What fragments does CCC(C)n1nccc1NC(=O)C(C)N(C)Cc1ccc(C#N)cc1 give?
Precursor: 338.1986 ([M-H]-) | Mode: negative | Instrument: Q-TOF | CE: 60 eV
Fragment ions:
{136.0534  4% C6H6N3O-, 116.0502  6% C8H6N-, 108.0209  12% C4H2N3O-, 82.0405  100% C3H4N3-, 81.0321  10%}
Collision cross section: 197.3
